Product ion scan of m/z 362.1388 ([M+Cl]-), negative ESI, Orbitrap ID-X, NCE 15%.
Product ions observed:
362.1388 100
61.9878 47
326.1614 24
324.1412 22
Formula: C17H21N5O2
Precursor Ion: C17H21ClN5O2-
Fragments: 326.1614 C17H20N5O2-
Smiles: CC(=O)N1CCCCC1C(=O)NCc1cccc(-n2cncn2)c1
